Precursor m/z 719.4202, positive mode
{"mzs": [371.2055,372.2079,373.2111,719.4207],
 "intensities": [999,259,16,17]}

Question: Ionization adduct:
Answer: [2M+Na]+
Question: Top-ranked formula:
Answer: C18H28N4O3
Question: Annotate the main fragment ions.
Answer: 371.2055 C18H28N4NaO3+
Question: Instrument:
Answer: Bruker timsTOF Pro 2
Question: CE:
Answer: 20 eV
Question: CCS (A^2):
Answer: 279.4
